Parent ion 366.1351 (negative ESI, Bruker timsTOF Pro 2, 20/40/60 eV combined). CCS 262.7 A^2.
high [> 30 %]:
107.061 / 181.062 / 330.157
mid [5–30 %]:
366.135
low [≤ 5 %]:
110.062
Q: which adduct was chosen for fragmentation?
[M+Cl]-
Possible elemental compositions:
C13H28ClF2N3S (-1.1 ppm), C16H21N5O3 (+3.8 ppm), C13H25N5O3S (-6.4 ppm); 36 CHNOPSFCl formulas within 10 ppm
Formula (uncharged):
C16H21N5O3
Which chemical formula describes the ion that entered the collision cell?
C16H21ClN5O3-
Functional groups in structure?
urea, pyridine
Structure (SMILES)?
Cc1ccc(NC(=O)NC(c2nc(C)no2)C2CCOCC2)cn1
Compound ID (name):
1-[(3-methyl-1,2,4-oxadiazol-5-yl)(oxan-4-yl)methyl]-3-(6-methylpyridin-3-yl)urea
